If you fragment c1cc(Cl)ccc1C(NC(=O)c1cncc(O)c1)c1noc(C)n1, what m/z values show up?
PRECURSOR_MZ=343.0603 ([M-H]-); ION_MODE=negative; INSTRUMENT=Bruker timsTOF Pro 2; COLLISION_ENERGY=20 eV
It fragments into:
343.0602 (32) <C16H12ClN4O3->
259.0281 (100) <C13H8ClN2O2->
257.0132 (6)
137.0354 (3) <C6H5N2O2->
83.0255 (42) <C3H3N2O->
CCS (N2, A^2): 191.3
